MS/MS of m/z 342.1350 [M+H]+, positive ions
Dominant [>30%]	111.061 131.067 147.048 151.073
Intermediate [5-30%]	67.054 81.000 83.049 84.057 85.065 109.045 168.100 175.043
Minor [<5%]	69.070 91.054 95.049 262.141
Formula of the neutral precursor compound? C14H22F3NO3S. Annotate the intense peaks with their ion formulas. 151.073 C7H10F3+, 147.048 C6H11O2S+, 131.067 C7H9F2+, 111.061 C7H8F+, 67.054 C5H7+. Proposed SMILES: S(C)(=O)(=O)CC1(CC(=O)NC2CCCCC2C(F)(F)F)CC1. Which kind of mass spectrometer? Bruker timsTOF Pro 2. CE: 40 eV. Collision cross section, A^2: 170.6.
